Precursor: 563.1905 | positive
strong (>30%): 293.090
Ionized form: [2M+Na]+
What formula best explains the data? C15H14N2O3
Instrument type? Bruker timsTOF Pro 2
Which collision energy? 20 eV
Collision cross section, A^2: 221.9
